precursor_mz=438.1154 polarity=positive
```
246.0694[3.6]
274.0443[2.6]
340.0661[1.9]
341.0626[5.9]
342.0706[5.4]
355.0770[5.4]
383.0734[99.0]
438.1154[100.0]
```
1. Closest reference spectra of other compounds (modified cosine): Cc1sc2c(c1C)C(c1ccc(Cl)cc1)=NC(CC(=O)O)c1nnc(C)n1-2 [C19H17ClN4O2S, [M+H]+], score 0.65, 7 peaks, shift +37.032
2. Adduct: [M+H]+
3. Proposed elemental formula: C22H20ClN5OS
4. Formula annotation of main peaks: 383.0734 C19H16ClN4OS+; 355.0770 C18H16ClN4S+; 342.0706 C19H17ClNOS+; 341.0626 C17H14ClN4S+; 246.0694 C12H12N3OS+
5. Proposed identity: (+)-JQ1 PA
6. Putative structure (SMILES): C#CCNC(=O)CC1N=C(c2ccc(Cl)cc2)c2c(sc(C)c2C)-n2c(C)nnc21
7. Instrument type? Orbitrap ID-X
8. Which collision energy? 20% (normalized)
